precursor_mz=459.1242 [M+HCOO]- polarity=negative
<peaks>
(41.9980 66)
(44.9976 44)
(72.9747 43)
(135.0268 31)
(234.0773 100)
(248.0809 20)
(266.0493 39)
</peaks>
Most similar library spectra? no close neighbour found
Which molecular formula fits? C22H18N6OS
Fragment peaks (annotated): 72.9747 C2HOS-; 41.9980 CNO-
Which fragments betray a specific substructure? 41.9980 = cyanate
Structural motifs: amide; thioether; benzene ring; pyrazole
Deduced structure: O=C(CSc1nnc2c3cc(-c4ccccc4)nn3ccn12)NCc1ccccc1
Compound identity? N-BENZYL-2-[(9-PHENYLPYRAZOLO[1,5-A][1,2,4]TRIAZOLO[3,4-C]PYRAZIN-3-YL)SULFANYL]ACETAMIDE
Instrument: Orbitrap ID-X
Collision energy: NCE 60%
